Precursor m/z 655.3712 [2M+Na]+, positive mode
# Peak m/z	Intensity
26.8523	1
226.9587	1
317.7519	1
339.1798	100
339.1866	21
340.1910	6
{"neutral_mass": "316.1899", "formula": "C17H24N4O2", "rdbe": "8", "instrument": "Bruker timsTOF Pro 2", "collision_energy": "20 eV", "ccs": "253.2"}
